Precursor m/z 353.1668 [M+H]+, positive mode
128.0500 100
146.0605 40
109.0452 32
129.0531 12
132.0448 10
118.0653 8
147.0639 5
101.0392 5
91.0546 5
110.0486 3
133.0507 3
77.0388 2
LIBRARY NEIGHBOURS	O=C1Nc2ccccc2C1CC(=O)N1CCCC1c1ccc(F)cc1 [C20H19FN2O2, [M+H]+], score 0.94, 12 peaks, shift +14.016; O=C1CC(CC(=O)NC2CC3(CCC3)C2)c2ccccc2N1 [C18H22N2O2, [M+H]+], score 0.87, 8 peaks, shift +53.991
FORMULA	C21H21FN2O2
FRAGMENTS	146.0605 C9H8NO+; 128.0500 C9H6N+; 109.0452 C7H6F+
RDBE	12
SMILES	O=C(CC1C(=O)Nc2ccccc21)NC1CCC(c2cccc(F)c2)C1
INSTRUMENT	Bruker timsTOF Pro 2
COLLISION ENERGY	60 eV
CCS	181.3
